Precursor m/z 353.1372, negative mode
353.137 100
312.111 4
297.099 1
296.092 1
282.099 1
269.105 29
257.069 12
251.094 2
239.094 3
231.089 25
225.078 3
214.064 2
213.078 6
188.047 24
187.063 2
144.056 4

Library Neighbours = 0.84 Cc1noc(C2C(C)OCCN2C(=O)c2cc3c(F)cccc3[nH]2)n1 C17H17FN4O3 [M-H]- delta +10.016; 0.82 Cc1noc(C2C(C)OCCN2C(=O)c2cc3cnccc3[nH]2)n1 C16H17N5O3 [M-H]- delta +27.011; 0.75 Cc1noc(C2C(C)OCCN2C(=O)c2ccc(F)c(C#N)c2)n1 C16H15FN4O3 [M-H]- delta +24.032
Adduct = [M-H]-
Formula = C17H18N6O3
Precursor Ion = C17H17N6O3-
Fragments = 312.111 C15H14N5O3-; 269.105 C14H13N4O2-; 231.089 C11H11N4O2-; 213.078 C11H9N4O-; 144.056 C8H6N3-
Neutral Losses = C2H3N (acetonitrile) to 312.111
Rdbe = 12
Smiles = Cc1noc(C2C(C)OCCN2C(=O)c2cccc(-c3ncn[nH]3)c2)n1
Name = (2R,3S)-2-methyl-3-(3-methyl-1,2,4-oxadiazol-5-yl)-4-[3-(1H-1,2,4-triazol-5-yl)benzoyl]morpholine
Instrument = Bruker timsTOF Pro 2
Collision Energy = 20 eV
Ccs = 188.1
